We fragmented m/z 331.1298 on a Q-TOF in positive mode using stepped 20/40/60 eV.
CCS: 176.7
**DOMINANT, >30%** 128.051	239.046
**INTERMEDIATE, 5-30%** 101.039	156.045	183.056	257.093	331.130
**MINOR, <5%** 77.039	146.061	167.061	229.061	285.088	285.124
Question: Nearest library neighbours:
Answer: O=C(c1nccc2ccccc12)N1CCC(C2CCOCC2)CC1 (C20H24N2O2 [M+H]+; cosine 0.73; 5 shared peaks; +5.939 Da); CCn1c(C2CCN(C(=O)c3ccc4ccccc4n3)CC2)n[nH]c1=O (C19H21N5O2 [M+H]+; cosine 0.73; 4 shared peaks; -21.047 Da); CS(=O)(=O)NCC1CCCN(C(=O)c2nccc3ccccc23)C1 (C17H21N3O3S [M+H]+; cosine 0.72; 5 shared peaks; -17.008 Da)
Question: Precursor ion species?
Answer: [M+H]+
Question: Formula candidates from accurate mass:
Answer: C10H18N8O3S (+0.8 ppm), C12H19ClF4N4 (-2.8 ppm), C17H18N2O5 (+2.9 ppm), C11H27N2O3PS2 (+7.4 ppm); 61 CHNOPSFCl formulas within 10 ppm
Question: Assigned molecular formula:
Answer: C17H18N2O5
Question: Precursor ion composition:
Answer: C17H19N2O5+
Question: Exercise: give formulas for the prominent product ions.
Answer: 257.093 C14H13N2O3+, 239.046 C13H7N2O3+, 183.056 C11H7N2O+, 156.045 C10H6NO+, 128.051 C9H6N+
Question: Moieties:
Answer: ester, amide, benzene ring, pyridine
Question: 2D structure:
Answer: CCOC(=O)C(NC(=O)c1nccc2ccccc12)C(=O)OCC
